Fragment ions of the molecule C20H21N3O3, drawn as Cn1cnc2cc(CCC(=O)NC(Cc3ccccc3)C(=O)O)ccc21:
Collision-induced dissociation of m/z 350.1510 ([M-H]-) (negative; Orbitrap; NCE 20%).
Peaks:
s [>30%] at m/z 164.0703 [C9H10NO2-] 350.1485 [C20H20N3O3-].
m [5-30%] at m/z 147.0439 202.0970 [C11H12N3O-] 306.1590 [C19H20N3O-].
w [<5%] at m/z 91.0544 [C7H7-].
